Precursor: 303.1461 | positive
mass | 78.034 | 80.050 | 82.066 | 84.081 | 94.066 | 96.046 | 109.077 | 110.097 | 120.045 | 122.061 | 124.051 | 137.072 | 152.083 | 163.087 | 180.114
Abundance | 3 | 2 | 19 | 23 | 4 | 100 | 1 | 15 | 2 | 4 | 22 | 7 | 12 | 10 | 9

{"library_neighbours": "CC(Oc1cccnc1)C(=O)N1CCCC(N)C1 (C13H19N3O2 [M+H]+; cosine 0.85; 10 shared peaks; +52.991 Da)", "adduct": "[M+H]+", "candidate_formulas": "C15H18N4O3 (+3.1 ppm), C7H23ClN8OS (-5.2 ppm), C10H19ClN8O (+5.9 ppm); 32 CHNOPSFCl formulas within 10 ppm", "formula": "C15H18N4O3", "diagnostic_ions": "84.081 = tetrahydropyridinium (piperidine type)", "groups": "amide, pyridine, piperidine", "smiles": "CC(Oc1cccnc1)C(=O)N1CCCCC1c1ncon1", "instrument": "Bruker timsTOF Pro 2", "collision_energy": "40 eV", "ccs": "165.9"}
